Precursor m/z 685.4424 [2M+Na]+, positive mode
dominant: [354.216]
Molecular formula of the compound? C19H29N3O2. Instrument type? Bruker timsTOF Pro 2. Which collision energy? 40 eV. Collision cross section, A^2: 279.9.
